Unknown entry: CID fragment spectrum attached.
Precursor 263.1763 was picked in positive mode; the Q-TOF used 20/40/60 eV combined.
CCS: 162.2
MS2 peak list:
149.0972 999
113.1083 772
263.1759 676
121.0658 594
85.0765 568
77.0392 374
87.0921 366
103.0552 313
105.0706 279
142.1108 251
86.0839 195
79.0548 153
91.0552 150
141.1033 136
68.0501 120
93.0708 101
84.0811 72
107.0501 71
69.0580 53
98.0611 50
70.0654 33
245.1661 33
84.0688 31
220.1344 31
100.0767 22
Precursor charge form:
[M+H]+
Ion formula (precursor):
C15H23N2O2+
What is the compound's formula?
C15H22N2O2
What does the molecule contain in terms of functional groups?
amide; secondary amine; benzene ring; piperazine
Report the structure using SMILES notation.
CC(Oc1ccccc1CC)C(=O)N1CCNCC1
